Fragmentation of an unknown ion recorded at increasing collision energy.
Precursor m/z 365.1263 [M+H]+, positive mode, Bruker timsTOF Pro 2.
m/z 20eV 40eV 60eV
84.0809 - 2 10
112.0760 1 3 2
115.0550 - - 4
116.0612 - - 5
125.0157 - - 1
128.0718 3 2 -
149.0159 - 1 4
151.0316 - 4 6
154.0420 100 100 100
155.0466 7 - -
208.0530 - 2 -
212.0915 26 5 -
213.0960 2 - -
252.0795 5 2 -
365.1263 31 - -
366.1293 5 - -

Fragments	212.0915 C10H14NO4+; 154.0420 C8H9ClN+
Formula	C18H21ClN2O4
Smiles	CN1C(=O)CC(C(=O)N2CCCC(C(=O)O)C2)C1c1cccc(Cl)c1
